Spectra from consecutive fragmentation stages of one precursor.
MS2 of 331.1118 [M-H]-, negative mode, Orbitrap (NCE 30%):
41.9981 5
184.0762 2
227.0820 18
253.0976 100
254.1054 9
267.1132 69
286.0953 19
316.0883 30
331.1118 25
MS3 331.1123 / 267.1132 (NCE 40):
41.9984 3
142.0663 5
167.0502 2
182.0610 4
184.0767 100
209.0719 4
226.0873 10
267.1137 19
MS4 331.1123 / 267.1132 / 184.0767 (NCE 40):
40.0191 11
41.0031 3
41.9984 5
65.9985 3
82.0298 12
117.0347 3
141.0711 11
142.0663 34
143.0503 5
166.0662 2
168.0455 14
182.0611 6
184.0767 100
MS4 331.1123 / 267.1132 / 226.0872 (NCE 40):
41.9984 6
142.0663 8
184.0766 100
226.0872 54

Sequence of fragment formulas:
C17H19N2O3S-, minus CH4OS gives C16H15N2O2-, minus C4H5NO gives C12H10NO-
C17H19N2O3S-, minus CH4OS gives C16H15N2O2-, minus C2H3N gives C14H12NO2-
Identify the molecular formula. C17H20N2O3S
Structure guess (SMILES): Cc1[nH]c(=O)c(C(=O)NC(C)C[S+](C)[O-])cc1-c1ccccc1
